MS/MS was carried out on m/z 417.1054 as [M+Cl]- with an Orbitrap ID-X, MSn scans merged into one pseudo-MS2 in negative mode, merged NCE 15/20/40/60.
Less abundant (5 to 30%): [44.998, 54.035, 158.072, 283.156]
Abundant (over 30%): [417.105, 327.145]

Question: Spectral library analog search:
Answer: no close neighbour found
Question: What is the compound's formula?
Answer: C18H23FN2O4S
Question: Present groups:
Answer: amide; lactam; sulfone; benzene ring; piperidine; aryl fluoride
Question: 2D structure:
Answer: CS(=O)(=O)CC1CCCN(C(=O)C2CC(=O)N(c3cccc(F)c3)C2)C1
